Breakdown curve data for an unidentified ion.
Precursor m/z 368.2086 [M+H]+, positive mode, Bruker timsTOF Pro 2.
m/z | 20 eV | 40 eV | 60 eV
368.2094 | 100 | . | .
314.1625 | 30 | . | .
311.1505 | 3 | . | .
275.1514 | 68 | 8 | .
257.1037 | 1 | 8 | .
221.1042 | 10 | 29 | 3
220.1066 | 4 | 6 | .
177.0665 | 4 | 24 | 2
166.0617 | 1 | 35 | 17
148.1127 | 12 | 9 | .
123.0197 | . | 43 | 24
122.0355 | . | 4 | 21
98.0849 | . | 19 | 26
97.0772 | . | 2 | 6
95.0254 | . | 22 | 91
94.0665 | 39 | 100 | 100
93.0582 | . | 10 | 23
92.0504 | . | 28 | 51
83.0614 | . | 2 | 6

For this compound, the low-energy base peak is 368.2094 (C20H26N5O2+) and the high-energy base peak is 94.0665 (C6H8N+).
Annotate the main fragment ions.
314.1625 C16H20N5O2+; 275.1514 C14H19N4O2+; 221.1042 C10H13N4O2+; 177.0665 C9H9N2O2+; 166.0617 C7H8N3O2+; 148.1127 C10H14N+; 123.0197 C5H3N2O2+; 122.0355 C5H4N3O+
Determine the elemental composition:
C20H25N5O2
Output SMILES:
CC1CN(Cc2cccnc2)CCN1C(=O)c1cnc(OCC2CC2)cn1
Known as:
2-(cyclopropylmethoxy)-5-{2-methyl-4-[(pyridin-3-yl)methyl]piperazine-1-carbonyl}pyrazine
